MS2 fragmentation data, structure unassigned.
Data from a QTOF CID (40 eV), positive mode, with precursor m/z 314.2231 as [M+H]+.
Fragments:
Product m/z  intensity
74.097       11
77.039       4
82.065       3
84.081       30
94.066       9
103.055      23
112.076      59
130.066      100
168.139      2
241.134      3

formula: C19H27N3O
smiles: C1CN(C(C)c2cccc(C#N)c2)CCC1C(=O)N(CC)CC
